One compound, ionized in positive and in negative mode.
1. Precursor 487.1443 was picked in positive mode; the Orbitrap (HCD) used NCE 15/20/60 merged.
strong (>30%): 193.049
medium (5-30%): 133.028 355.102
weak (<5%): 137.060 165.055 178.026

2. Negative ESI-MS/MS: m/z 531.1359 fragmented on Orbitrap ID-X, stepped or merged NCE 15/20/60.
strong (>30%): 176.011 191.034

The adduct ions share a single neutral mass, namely 486.1370 from 487.1443 as [M+H]+, 486.1377 from 531.1359 as [M+HCOO]-.
formula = C21H26O13
fragments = from the [M+H]+ precursor, 355.102 C16H19O9+; 193.049 C10H9O4+; 178.026 C9H6O4+; 133.028 C8H5O2+
class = Coumarins and derivatives
smiles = C1(O)C(COC2OCC(O)C(O)C2O)OC(Oc2cc3oc(=O)ccc3cc2OC)C(O)C1O
name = Fabiatrin
main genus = Atractylodes
